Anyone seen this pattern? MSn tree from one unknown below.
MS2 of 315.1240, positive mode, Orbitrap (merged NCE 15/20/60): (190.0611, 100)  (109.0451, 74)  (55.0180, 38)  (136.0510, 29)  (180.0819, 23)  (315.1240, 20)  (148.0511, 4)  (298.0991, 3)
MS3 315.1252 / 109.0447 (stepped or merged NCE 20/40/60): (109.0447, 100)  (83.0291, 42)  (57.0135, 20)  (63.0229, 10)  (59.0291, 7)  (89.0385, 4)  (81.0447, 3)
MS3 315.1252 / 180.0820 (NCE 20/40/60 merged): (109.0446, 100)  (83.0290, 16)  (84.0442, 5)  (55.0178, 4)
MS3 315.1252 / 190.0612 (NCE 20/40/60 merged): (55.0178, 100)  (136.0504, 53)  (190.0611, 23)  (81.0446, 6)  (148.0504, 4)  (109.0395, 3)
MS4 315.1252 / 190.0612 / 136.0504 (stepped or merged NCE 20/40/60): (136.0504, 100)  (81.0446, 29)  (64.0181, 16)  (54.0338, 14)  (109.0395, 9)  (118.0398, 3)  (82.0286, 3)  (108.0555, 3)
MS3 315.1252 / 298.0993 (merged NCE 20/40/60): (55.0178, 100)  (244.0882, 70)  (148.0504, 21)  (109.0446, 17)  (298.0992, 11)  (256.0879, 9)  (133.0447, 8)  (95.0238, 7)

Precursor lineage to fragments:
C16H16FN4O2+, minus C9H10N4O2 gives C7H6F+
C16H16FN4O2+, minus C6H5N3O gives C10H11FNO+
C16H16FN4O2+, minus C7H8FN gives C9H8N3O2+, minus C3H2O gives C6H6N3O+
C16H16FN4O2+, minus H3N gives C16H13FN3O2+
adduct	[M+H]+
formula	C16H15FN4O2
smiles	O=C(CCn1ccn2nccc2c1=O)NCc1ccc(F)cc1
